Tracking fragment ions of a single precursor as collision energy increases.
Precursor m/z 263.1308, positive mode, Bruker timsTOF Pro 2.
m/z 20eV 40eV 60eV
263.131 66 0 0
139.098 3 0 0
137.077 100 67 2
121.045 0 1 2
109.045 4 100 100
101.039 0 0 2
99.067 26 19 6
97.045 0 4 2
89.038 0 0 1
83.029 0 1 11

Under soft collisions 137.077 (C9H10F+) leads; under hard collisions 109.045 (C7H6F+) leads.
Q: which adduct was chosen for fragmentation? [M+H]+. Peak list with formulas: 137.077 C9H10F+, 109.045 C7H6F+, 99.067 C3H7N4+. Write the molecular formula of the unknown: C13H15FN4O. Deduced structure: Cn1cnnc1NC(=O)C(C)(C)c1ccc(F)cc1.
